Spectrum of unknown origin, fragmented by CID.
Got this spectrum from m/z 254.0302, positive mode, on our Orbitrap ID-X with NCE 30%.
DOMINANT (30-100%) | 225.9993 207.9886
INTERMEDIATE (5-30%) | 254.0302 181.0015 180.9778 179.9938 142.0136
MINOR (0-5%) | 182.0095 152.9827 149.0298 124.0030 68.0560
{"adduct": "[M+H]+", "formula": "C11H11NO2S2", "smiles": "CCOC(=O)c1c(-c2cccs2)csc1N"}
